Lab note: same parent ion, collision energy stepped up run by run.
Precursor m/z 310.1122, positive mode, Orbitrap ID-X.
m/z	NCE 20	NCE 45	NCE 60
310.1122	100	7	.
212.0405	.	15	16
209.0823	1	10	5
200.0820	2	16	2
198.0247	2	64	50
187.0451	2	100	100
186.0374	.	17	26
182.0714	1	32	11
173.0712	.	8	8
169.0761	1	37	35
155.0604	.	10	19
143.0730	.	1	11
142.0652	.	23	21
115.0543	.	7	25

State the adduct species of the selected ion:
[M+H]+
Assign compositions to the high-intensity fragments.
143.0730 C10H9N+; 142.0652 C10H8N+
State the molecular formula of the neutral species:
C16H15N5S
Proposed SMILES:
Cc1cc(-c2nn3c(C(C)C)nnc3s2)c2ccccc2n1
